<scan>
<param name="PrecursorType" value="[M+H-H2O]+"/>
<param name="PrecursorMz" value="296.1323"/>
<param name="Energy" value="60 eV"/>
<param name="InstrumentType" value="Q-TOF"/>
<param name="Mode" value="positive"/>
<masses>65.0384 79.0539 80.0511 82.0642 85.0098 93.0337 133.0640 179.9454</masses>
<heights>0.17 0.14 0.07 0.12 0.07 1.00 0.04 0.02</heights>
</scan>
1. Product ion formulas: 93.0337 C6H5O+, 79.0539 C6H7+, 65.0384 C5H5+
2. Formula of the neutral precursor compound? C15H23NO4S
3. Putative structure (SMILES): CC(C)Oc1ccc(S(=O)(=O)N(C)CC2(CO)CC2)cc1
